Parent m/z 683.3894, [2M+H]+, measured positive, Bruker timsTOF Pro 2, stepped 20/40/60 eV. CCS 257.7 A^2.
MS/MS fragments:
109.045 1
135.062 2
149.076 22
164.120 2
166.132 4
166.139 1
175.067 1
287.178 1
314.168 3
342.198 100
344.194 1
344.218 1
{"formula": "C20H24FN3O", "smiles": "C1(Cc2cnn(C)c2)CCN(C(=O)C2(c3cccc(F)c3)CCC2)C1"}
